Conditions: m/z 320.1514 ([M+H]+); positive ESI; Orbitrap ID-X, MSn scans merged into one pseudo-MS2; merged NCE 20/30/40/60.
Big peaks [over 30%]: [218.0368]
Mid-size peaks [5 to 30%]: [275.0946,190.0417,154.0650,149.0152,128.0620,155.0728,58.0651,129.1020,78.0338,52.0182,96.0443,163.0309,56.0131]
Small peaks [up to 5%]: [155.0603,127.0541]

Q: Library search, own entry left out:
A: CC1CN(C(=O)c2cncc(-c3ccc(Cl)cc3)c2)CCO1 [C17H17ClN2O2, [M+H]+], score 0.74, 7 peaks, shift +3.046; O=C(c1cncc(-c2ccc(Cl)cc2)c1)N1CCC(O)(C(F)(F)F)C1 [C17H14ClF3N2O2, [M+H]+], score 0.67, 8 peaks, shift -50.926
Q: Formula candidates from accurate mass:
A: C11H23F2NO7 (-0.4 ppm), C15H26FNOS2 (+0.4 ppm), C10H19ClFN9 (+1.6 ppm), C17H22ClN3O (-3.2 ppm), C10H21F4N5S (-3.9 ppm); 18 CHNOPSFCl formulas within 5 ppm
Q: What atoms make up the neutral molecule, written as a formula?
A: C17H22ClN3O
Q: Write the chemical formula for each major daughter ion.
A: 275.0946 C15H16ClN2O+; 218.0368 C12H9ClNO+; 190.0417 C11H9ClN+; 155.0728 C11H9N+; 154.0650 C11H8N+
Q: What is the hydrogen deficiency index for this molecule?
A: 8
Q: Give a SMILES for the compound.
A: CN(C)CCCNC(=O)c1cc(-c2ccc(Cl)cc2)cn1C
